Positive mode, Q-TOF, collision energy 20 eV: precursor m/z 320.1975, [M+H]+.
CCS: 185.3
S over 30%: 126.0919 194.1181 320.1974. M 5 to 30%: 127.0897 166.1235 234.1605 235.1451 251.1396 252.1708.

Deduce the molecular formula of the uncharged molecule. C17H25N3O3. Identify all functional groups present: amide; lactam. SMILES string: O=C(NC1CCC(C(=O)N2CC(=O)N(C3CC3)C2)CC1)C1CC1.
